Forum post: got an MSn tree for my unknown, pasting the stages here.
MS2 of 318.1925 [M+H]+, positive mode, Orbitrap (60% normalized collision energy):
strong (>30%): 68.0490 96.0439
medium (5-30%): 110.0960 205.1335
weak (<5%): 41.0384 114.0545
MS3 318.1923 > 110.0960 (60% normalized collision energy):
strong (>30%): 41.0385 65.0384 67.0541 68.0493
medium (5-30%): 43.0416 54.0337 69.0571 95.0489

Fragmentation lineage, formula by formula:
C16H24N5O2+ -(C9H12N4O2)-> C7H12N+
Elemental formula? C16H23N5O2
Translate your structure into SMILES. COCc1cn(C2CC3CCC(C2)N3Cc2coc(C)n2)nn1
